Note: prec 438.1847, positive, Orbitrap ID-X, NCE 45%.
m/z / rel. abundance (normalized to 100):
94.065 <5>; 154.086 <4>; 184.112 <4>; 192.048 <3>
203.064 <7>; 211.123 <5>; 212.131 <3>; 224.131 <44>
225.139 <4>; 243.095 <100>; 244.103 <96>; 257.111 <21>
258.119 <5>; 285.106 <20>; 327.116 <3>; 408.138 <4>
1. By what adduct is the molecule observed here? [M+H]+
2. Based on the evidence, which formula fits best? C24H27N3O3S
3. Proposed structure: COc1ccc(OC)c(NC(=O)CSC2=NC3(CCCC3)N=C2c2ccc(C)cc2)c1
